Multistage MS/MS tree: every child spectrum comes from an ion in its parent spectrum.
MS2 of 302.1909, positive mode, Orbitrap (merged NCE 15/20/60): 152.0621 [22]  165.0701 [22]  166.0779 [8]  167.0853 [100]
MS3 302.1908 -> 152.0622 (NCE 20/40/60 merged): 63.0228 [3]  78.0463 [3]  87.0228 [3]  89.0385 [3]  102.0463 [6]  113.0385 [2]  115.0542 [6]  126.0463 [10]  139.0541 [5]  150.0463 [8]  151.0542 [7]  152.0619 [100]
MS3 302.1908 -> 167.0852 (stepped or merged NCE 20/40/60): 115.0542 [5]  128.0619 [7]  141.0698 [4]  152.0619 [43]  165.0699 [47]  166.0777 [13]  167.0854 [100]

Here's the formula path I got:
C22H24N+ -(C9H13N)-> C13H11+
Ion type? [M+H]+
Which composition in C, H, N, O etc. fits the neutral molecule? C22H23N
What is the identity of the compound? N-Benzhydryl-alpha-methylphenethylamine
Which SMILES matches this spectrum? CC(Cc1ccccc1)NC(c1ccccc1)c1ccccc1
